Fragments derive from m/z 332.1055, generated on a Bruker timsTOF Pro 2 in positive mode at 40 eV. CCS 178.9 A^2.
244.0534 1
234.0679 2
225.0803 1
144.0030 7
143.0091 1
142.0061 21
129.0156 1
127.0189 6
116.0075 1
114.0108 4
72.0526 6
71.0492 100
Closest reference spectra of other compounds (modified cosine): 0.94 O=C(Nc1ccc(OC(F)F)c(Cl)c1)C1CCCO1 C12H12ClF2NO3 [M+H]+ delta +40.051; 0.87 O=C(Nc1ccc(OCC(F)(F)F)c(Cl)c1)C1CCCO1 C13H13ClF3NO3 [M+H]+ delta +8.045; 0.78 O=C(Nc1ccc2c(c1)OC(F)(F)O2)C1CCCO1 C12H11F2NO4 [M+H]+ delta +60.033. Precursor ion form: [M+H]+. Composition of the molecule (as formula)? C18H18ClNO3. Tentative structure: Cc1cccc(Oc2ccc(Cl)cc2NC(=O)C2CCCO2)c1.
